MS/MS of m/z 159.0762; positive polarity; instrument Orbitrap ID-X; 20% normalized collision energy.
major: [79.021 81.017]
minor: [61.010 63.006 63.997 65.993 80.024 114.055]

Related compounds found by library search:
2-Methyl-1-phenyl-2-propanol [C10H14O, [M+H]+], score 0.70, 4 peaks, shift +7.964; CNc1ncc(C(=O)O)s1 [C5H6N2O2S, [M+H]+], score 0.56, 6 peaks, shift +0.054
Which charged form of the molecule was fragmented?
[M+H]+
Formulas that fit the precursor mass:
C6H10N2O3 (-1.4 ppm)
Identify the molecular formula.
C6H10N2O3
Give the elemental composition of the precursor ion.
C6H11N2O3+
